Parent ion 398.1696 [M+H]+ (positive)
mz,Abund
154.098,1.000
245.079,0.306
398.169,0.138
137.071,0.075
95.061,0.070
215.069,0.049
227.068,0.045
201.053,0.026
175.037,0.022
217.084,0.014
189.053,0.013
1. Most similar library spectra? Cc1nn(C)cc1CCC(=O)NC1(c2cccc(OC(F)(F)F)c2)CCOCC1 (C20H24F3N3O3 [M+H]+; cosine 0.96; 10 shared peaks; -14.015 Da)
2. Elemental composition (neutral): C19H22F3N3O3
3. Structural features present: amide; benzene ring; pyrazole; trifluoromethyl
4. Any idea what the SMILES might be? Cn1cc(CCC(=O)NC2(c3cccc(OC(F)(F)F)c3)CCOCC2)cn1
5. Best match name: 3-(1-methyl-1H-pyrazol-4-yl)-N-{4-[3-(trifluoromethoxy)phenyl]oxan-4-yl}propanamide
6. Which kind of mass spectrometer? Bruker timsTOF Pro 2
7. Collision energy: 20 eV
8. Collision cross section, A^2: 185.1
